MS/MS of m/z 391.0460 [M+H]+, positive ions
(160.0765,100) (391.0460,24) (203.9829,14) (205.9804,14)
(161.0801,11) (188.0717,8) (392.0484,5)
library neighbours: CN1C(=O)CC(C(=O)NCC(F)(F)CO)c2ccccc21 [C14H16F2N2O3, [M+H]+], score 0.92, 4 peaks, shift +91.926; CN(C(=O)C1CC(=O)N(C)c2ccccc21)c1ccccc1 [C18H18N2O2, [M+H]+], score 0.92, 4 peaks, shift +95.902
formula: C18H16BrFN2O2
fragments: 203.9829 C7H8BrFN+; 188.0717 C11H10NO2+
groups: amide, methoxy, benzene ring, indole, aryl fluoride, aryl bromide
smiles: COc1cccc2[nH]cc(CC(=O)NCc3cc(Br)ccc3F)c12
instrument: Bruker timsTOF Pro 2
collision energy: 20 eV
ccs: 182.2
